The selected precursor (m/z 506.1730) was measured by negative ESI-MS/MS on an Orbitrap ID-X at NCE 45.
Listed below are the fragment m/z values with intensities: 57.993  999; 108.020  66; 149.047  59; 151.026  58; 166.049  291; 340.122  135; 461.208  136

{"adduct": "[M-H]-", "formula": "C23H25N9O3S", "fragments": "340.122 C17H18N5OS-, 151.026 C5H3N4O2-, 149.047 C6H5N4O-, 108.020 C4H2N3O-, 57.993 CNO2-", "smiles": "CNc1ccc(-c2nc(N3CCOCC3)c3sc(CN(C)c4ncc(C(=O)NO)cn4)cc3n2)cn1"}
